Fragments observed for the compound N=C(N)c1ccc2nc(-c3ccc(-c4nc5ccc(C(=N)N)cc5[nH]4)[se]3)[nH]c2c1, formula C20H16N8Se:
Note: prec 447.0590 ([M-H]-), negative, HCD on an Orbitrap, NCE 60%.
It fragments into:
333.088/29
348.099/25
350.115/100
365.125/25
367.141/55
430.031/17 "C20H12N7Se-"
